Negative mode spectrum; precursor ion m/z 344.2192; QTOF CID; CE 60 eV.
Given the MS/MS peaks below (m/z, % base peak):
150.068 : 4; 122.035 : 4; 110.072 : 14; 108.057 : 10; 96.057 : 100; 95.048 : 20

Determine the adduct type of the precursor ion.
[M-H]-
Anyone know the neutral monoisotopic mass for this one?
345.2277
Formula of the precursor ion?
C17H26N7O-
Which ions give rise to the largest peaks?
150.068 C7H8N3O-; 122.035 C5H4N3O-; 110.072 C5H8N3-; 108.057 C5H6N3-; 96.057 C4H6N3-; 95.048 C6H7O-
Can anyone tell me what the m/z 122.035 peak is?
C5H4N3O-
What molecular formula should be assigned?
C17H27N7O
Putative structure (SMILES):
Cc1cc(NC(=O)CN2CCCC(Cn3nc(C)nc3C)C2)n(C)n1
